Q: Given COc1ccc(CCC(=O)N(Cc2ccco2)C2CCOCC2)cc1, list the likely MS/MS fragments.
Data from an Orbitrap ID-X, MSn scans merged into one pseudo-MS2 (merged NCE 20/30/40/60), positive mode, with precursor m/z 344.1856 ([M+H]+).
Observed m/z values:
strong (>30%): 81.0331 114.0909
medium (5-30%): 70.0649 42.0338 53.0383 121.0645
weak (<5%): 344.1860 78.0463
